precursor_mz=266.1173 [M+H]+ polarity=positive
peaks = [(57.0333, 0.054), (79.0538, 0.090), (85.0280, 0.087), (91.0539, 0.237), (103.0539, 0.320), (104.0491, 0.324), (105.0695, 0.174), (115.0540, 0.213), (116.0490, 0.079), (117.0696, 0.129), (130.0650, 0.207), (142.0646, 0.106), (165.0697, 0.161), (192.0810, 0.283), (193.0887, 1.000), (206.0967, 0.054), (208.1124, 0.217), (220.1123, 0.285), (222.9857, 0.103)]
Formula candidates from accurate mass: C17H15NO2 (-1.0 ppm), C12H18F3NS (-4.5 ppm), C11H21Cl2N3 (-4.6 ppm); 12 CHNOPSFCl formulas within 5 ppm. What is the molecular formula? C17H15NO2. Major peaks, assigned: 220.1123 C16H14N+; 208.1124 C15H14N+; 193.0887 C14H11N+; 192.0810 C14H10N+; 165.0697 C13H9+; 130.0650 C9H8N+; 115.0540 C9H7+; 104.0491 C7H6N+. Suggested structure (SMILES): C1(=O)CC(N=C(c2ccccc2)c2ccccc2)CO1. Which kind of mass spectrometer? Orbitrap ID-X. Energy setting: 60% (normalized).
